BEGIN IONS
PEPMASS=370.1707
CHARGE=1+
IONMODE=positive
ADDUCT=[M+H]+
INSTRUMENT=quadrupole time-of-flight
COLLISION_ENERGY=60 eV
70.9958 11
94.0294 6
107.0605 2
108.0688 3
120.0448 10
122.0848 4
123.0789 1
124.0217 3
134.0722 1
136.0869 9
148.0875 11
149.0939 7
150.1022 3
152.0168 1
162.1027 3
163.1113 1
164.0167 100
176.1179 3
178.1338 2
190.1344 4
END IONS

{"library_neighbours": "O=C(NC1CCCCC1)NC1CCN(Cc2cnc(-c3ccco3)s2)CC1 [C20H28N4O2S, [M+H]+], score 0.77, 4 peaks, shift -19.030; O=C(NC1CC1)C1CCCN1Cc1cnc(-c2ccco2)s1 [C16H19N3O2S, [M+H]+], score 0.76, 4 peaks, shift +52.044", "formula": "C19H23N5OS", "smiles": "CCc1cc(N2CCCC(NCc3cnc(-c4ccco4)s3)C2)ncn1"}
